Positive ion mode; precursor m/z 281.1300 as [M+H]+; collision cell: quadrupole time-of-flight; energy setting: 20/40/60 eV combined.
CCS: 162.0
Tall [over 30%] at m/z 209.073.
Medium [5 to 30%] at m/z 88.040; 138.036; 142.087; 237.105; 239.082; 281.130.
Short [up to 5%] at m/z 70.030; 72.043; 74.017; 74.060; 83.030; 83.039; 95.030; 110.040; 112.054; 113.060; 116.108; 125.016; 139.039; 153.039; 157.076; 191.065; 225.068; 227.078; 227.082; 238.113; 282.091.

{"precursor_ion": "C14H18FN2O3+", "formula": "C14H17FN2O3", "groups": "amide, benzene ring, aryl fluoride", "smiles": "O1CCC(C)N(C(=O)C(=O)Nc2cccc(F)c2)CC1"}
